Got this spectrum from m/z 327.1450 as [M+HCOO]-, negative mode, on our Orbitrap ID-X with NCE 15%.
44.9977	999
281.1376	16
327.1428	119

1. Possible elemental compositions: C15H22O5 (+0.3 ppm), C13H24F2O2S (+1.0 ppm), C9H23N4O4P (+3.9 ppm); 10 CHNOPSFCl formulas within 5 ppm
2. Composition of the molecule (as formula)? C15H22O5
3. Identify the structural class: Organoheterocyclic compounds / Naphthofurans
4. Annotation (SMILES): CC1(C)C(O)CCC2(C)C1C(O)C=C1COC(=O)C12O
